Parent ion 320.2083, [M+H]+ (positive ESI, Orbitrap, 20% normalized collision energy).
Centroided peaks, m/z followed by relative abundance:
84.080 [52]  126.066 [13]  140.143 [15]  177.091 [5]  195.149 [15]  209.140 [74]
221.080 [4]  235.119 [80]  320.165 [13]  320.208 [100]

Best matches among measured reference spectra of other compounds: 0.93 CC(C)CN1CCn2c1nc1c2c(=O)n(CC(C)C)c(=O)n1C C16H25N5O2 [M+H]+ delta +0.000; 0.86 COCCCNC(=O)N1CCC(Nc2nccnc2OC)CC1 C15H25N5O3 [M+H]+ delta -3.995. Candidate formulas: C16H25N5O2 (+0.6 ppm), C13H26FN5O3 (-3.0 ppm), C11H26ClN9 (+3.3 ppm), C14H30N3O3P (-4.6 ppm); 7 CHNOPSFCl formulas within 5 ppm. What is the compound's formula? C16H25N5O2. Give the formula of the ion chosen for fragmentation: C16H26N5O2+. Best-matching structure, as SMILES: COc1nccnc1NC1CCN(C(=O)NC2CCCC2)CC1. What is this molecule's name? N-CYCLOPENTYL-4-[(3-METHOXYPYRAZIN-2-YL)AMINO]PIPERIDINE-1-CARBOXAMIDE.
